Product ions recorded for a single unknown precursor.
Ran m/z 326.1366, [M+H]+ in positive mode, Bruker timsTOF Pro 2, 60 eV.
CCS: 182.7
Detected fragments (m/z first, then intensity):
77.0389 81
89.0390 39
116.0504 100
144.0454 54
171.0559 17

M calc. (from [M+H]+): 326.1366 - 1.0073 = 325.1293 Da
Only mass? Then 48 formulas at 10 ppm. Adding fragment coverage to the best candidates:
C12H16FN7O3 -1.7 ppm, 100%
C15H15N7O2 +1.8 ppm, 100%
C13H20N5O3P -3.2 ppm, 100%
Rather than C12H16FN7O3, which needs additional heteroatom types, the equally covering C15H15N7O2 is selected (+1.8 ppm, RDBE 12).
My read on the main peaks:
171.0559 C10H7N2O+, loss of C5H9N5O
77.0389 C6H5+, loss of C9H11N7O2; phenyl
All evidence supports C15H15N7O2 with the connectivity CC(NC(=O)c1cnc(Oc2ccccc2)cn1)c1nnnn1C.
Closely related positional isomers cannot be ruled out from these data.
